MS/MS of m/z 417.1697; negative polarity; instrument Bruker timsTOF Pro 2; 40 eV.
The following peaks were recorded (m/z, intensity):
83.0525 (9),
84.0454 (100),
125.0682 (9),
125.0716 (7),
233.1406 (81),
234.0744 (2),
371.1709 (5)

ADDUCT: [M+HCOO]-
CANDIDATE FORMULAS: C20H25ClN4O (-0.5 ppm), C18H21FN6O2 (+1.3 ppm), C11H29N6O4PS (+1.7 ppm), C17H31ClF2O2S (+3.7 ppm), C26H22F2 (+6.8 ppm); 79 CHNOPSFCl formulas within 10 ppm
FORMULA: C20H25ClN4O
RDBE: 10
GROUPS: amide; tertiary amine; benzene ring; pyrrolidine; imidazole; aryl chloride
SMILES: Cn1ccnc1C1CN(CCc2ccc(Cl)cc2)CC1NC(=O)C1CC1
